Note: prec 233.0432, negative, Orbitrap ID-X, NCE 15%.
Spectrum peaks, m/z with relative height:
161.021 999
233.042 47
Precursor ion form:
[M-H]-
Which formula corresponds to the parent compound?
C10H9F3O3
Assigned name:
2-[4-(trifluoromethyl)phenoxy]propanoic Acid
Structure, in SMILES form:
CC(Oc1ccc(C(F)(F)F)cc1)C(=O)O
